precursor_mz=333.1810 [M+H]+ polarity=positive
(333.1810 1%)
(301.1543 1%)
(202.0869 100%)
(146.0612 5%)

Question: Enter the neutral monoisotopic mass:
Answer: 332.1736
Question: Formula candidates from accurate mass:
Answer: C18H24N2O4 (+0.4 ppm), C14H28F3O3P (+2.7 ppm), C11H21F5N6 (-3.2 ppm), C11H21FN8O3 (+5.0 ppm), C8H26Cl2N10 (+5.5 ppm); 36 CHNOPSFCl formulas within 10 ppm
Question: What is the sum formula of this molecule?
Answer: C18H24N2O4
Question: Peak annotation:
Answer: 202.0869 C12H12NO2+, 146.0612 C9H8NO+
Question: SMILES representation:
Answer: O=C(CC(C)(C)NC(=O)c1ccc2c(c1)CCN2C(=O)CC)OC
Question: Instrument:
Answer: Bruker timsTOF Pro 2
Question: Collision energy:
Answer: 20 eV
Question: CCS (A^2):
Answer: 184.6
